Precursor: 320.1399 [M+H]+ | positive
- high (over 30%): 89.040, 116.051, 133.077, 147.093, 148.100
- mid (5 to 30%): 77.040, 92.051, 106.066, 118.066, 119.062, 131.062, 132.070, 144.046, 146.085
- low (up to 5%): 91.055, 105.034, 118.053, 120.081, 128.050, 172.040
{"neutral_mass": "319.1321", "candidate_formulas": "C13H23Cl2N5 (-1.3 ppm), C19H17N3O2 (+1.7 ppm), C12H22FN5S2 (+8.0 ppm); 43 CHNOPSFCl formulas within 10 ppm", "formula": "C19H17N3O2", "precursor_ion": "C19H18N3O2+", "fragments": "147.093 C9H11N2+; 133.077 C8H9N2+; 116.051 C8H6N+", "groups": "amide, aniline nitrogen, benzene ring", "smiles": "CN1CCN(C(=O)c2coc(-c3ccccc3)n2)c2ccccc21", "instrument": "Bruker timsTOF Pro 2", "collision_energy": "60 eV", "ccs": "175.9"}
